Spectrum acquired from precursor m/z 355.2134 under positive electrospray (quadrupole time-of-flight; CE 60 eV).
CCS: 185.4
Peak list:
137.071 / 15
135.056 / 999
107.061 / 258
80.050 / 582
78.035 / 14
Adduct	[M+H]+
Formula	C20H26N4O2
Smiles	CNc1ccc(C(=O)N2CCN(c3ccccc3OC)CCC2C)cn1
